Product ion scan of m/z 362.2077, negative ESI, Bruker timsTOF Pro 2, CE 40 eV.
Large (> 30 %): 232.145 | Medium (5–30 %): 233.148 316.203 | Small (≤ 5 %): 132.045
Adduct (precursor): [M+HCOO]-
Monoisotopic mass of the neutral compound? 317.2103
Elemental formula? C18H27N3O2
Assign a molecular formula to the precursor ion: C19H28N3O4-
Structural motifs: amide; pyridine; piperidine
Proper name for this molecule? N-[1-(3-methylbutanoyl)piperidin-4-yl]-3-(pyridin-4-yl)propanamide
Output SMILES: CC(C)CC(=O)N1CCC(NC(=O)CCc2ccncc2)CC1
